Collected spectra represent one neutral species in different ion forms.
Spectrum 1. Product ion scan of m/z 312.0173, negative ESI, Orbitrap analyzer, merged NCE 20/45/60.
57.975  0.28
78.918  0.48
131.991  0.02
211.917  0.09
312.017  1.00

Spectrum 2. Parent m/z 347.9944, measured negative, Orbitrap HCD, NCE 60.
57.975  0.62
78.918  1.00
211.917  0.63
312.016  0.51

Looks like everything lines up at 313.0246 from 312.0173 as [M-H]-; 313.0250 from 347.9944 as [M+Cl]- neutral.
1. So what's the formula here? C12H16BrN3S
2. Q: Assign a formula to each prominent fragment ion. from the [M-H]- precursor, 211.917 C7H3BrNS-; 78.918 Br-; 57.975 CNS-
3. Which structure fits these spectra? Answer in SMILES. CN1CCN(C(=S)Nc2ccc(Br)cc2)CC1
4. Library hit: N-(4-bromophenyl)-4-methylpiperazine-1-carbothioamide
